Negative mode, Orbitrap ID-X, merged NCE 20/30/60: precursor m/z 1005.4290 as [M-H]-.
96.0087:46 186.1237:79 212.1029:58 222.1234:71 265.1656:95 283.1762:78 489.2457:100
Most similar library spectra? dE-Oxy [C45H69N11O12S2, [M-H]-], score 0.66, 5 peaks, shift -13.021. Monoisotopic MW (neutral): 1006.4365. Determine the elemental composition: C43H66N12O12S2. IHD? 17. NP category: Amino acids and Peptides / Oligopeptides. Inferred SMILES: CCC(C)C1NC(=O)C(Cc2ccc(O)cc2)NC(=O)C(N)CSSCC(C(=O)N2CCCC2C(=O)NC(CC(C)C)C(=O)NCC(N)=O)NC(=O)C(CC(N)=O)NC(=O)C(CCC(N)=O)NC1=O. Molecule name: oxystin.
